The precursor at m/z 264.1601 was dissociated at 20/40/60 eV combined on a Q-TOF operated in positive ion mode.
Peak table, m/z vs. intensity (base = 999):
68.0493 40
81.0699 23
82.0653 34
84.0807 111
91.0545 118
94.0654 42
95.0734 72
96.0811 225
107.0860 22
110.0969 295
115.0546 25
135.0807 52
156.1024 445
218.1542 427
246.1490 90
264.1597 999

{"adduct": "[M+H]+", "precursor_ion": "C15H22NO3+", "fragments": "246.1490 C15H20NO2+; 218.1542 C14H20NO+; 156.1024 C8H14NO2+; 110.0969 C7H12N+; 96.0811 C6H10N+; 95.0734 C6H9N+; 91.0545 C7H7+; 84.0807 C5H10N+", "neutral_losses": "H2O (water) to 246.1490; CH2O2 (formic acid (or H2O + CO)) to 218.1542", "formula": "C15H21NO3", "rdbe": "6", "smiles": "Cc1cccc(OCCN2CCC(C)(C(=O)O)C2)c1"}
